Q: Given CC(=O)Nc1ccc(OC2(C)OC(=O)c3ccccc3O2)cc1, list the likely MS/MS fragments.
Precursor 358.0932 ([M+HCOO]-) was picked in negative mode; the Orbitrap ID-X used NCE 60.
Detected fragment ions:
masses <- c(44.9978, 107.0373, 116.0501, 134.0243, 149.0478, 150.0562, 192.0659)
heights <- c(100, 6, 5, 21, 53, 2, 14)
